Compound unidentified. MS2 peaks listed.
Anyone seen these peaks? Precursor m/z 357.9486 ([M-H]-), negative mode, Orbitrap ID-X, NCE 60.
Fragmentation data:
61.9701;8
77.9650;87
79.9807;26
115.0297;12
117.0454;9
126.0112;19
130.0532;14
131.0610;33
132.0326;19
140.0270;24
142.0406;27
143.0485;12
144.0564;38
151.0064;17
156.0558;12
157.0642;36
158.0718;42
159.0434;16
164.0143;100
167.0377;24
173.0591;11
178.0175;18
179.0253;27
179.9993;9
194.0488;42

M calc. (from [M-H]-): 357.9486 + 1.0073 = 358.9559 Da
Even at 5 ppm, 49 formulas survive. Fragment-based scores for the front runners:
C8H11ClN3O5PS2 -2.1 ppm, 85%
C9H11Cl2N3O4S2 -2.6 ppm, 94%
C9H8Cl2FN3O5S +3.6 ppm, 90%
Formula C9H11Cl2N3O4S2 matches the most product ion signal (-2.6 ppm, 5 rings plus double bonds).
Key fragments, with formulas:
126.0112 C6H5ClN-, loss of C3H5ClN2O4S2
79.9807 H2NO2S-, loss of C9H8Cl2N2O2S
77.9650 NO2S-, loss of C9H10Cl2N2O2S
61.9701 NOS-, loss of C9H10Cl2N2O3S
Substructure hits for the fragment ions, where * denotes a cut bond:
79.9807 *S(N)(=O)=O
77.9650 *S(N)(=O)=O
Matched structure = methyclothiazide, C9H11Cl2N3O4S2, CN1C(CCl)Nc2cc(Cl)c(S(N)(=O)=O)cc2S1(=O)=O
Q: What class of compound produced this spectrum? Organoheterocyclic compounds > Thiadiazines > Benzothiadiazines
